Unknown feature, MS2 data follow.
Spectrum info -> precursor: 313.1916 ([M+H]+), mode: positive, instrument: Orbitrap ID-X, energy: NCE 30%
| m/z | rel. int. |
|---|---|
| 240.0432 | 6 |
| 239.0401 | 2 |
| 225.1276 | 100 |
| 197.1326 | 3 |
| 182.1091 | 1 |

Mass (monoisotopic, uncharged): 312.1838
Looking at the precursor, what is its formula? C19H25N2O2+
Annotate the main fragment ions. 225.1276 C16H17O+
State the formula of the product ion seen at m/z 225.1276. C16H17O+
Which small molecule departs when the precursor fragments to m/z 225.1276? C3H8N2O
What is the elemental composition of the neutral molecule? C19H24N2O2
Anyone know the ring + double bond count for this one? 9
Q: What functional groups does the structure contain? amide, primary amine, benzene ring
Inferred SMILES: Cc1cc(C)cc(Oc2ccc(CNC(=O)C(C)N)cc2C)c1
